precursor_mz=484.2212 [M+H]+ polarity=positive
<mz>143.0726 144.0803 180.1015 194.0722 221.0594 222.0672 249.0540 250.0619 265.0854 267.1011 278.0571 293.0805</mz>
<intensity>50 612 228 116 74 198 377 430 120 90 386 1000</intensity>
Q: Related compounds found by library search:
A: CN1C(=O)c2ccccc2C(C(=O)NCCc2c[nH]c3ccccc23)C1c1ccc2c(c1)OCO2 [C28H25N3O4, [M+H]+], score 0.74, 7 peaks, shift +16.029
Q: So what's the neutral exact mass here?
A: 483.2158
Q: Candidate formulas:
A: C30H27F2N3O (+3.5 ppm), C29H29N3O4 (-3.9 ppm), C18H34FN5O7S (-4.9 ppm); 109 CHNOPSFCl formulas within 5 ppm
Q: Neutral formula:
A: C29H29N3O4
Q: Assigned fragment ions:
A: 293.0805 C18H13O4+; 249.0540 C16H9O3+; 144.0803 C10H10N+
Q: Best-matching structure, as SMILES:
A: COc1ccc(C2C(C(=O)NCCc3c[nH]c4ccccc34)c3ccccc3C(=O)N2C)cc1OC
Q: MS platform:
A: Orbitrap ID-X
Q: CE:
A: 60% (normalized)
